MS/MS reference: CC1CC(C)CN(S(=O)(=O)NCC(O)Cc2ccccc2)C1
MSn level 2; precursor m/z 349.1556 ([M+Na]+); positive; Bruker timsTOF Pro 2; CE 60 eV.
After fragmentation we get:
65.039 35 C5H5+
70.065 34 C4H8N+
91.054 999 C7H7+
97.011 49
97.078 143
110.043 34
117.068 21
119.047 45
119.049 105 C8H7O+
149.107 44
173.136 54
180.046 21 C7H11NNaOS+
CCS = 181.2
